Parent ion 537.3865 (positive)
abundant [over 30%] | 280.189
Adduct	[2M+Na]+
Formula	C14H27NO3
Fragments	280.189 C14H27NNaO3+
Instrument	Bruker timsTOF Pro 2
Collision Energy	20 eV
Ccs	229.6
